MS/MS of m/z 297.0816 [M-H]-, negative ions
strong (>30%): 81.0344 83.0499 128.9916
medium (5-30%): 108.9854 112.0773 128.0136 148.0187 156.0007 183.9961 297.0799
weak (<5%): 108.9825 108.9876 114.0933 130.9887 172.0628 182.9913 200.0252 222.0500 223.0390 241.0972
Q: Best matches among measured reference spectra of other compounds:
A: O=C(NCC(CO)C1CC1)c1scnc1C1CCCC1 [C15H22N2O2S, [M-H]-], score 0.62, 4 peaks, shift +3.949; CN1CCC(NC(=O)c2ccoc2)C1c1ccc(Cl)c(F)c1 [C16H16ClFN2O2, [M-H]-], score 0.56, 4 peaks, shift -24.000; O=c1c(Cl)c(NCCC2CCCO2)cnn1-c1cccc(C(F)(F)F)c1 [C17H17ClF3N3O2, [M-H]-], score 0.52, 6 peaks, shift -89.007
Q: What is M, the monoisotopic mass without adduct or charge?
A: 298.0884
Q: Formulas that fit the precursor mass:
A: C11H19FO6S (+0.8 ppm), C14H16ClFN2O2 (+1.5 ppm), C9H17Cl2FN6 (+4.4 ppm), C17H12F2N2O (-9.7 ppm); 45 CHNOPSFCl formulas within 10 ppm
Q: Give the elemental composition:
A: C14H16ClFN2O2
Q: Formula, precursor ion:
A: C14H15ClFN2O2-
Q: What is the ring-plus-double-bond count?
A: 7
Q: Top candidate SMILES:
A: CN1C(=O)CCCC1C(=O)NCc1ccc(Cl)c(F)c1
Q: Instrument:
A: Bruker timsTOF Pro 2
Q: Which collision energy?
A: 40 eV
Q: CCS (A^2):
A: 169.4
